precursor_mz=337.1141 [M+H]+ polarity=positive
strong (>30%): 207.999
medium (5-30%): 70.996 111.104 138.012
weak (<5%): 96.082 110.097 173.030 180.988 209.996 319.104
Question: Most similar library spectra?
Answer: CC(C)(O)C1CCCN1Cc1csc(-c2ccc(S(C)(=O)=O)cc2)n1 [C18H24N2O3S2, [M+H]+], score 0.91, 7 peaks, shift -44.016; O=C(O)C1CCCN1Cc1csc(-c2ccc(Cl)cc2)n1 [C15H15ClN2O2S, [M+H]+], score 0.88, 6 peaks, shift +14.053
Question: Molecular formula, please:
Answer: C17H21ClN2OS
Question: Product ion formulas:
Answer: 319.104 C17H20ClN2S+, 207.999 C10H7ClNS+, 111.104 C7H13N+, 110.097 C7H12N+, 96.082 C6H10N+
Question: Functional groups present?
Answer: alcohol, tertiary amine, benzene ring, pyrrolidine, thiazole, aryl chloride
Question: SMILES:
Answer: C(c1csc(-c2ccc(Cl)cc2)n1)N1CCCC1C(C)(C)O
Question: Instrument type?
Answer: Bruker timsTOF Pro 2
Question: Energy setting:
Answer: 40 eV
Question: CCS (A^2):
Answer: 180.5
